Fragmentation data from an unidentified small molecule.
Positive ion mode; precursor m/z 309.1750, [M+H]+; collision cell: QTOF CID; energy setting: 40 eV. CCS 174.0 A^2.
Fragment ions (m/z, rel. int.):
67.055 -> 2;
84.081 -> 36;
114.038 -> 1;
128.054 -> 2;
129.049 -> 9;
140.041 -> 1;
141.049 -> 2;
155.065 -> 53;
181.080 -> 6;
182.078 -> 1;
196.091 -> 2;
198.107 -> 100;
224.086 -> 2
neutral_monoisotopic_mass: 308.1671. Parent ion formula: C15H25N4OS+. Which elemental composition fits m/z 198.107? C9H16N3S+. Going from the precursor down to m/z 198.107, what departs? C6H9NO. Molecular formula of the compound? C15H24N4OS. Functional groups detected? amide, primary amine, aniline nitrogen, piperazine, thiazole. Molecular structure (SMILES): CCc1cnc(N2CCN(C(=O)C(N)C3CCC3)CC2)s1. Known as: 2-amino-2-cyclobutyl-1-[4-(5-ethyl-1,3-thiazol-2-yl)piperazin-1-yl]ethan-1-one.
